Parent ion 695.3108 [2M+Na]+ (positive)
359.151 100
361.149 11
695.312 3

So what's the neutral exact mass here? 336.1605
From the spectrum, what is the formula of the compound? C18H25ClN2O2
Annotated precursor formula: C36H50Cl2N4NaO4+
Which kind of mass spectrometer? Bruker timsTOF Pro 2
Collision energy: stepped 20/40/60 eV
CCS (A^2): 256.8
